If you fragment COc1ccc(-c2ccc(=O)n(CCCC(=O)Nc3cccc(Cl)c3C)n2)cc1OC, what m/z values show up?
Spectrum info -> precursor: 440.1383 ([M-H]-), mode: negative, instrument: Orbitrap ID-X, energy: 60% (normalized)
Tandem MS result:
  68.998(4%)
  140.027(4%)
  146.037(23%)
  147.045(17%)
  149.024(4%)
  162.032(7%)
  163.039(5%)
  173.024(61%)
  175.039(12%)
  177.019(4%)
  188.047(45%)
  191.034(3%)
  201.030(13%)
  205.014(41%)
  216.053(100%)
  231.077(21%)
